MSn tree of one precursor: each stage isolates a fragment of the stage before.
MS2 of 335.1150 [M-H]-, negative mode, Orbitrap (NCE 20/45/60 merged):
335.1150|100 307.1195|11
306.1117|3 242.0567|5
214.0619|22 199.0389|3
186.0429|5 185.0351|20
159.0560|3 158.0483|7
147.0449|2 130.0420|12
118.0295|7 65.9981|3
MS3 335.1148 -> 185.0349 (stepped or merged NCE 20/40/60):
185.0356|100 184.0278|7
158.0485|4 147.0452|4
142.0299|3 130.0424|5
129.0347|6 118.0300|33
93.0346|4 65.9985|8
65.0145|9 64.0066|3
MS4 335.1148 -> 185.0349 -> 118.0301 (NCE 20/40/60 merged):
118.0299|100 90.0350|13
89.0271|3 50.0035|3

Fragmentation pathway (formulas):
C18H15N4O3- -(C8H10N2O)-> C10H5N2O2- -(C3HNO)-> C7H4NO-
formula: C18H16N4O3
smiles: CN(Cc1ccncc1)C(=O)c1cn[nH]c1-c1ccc2c(c1)OCO2
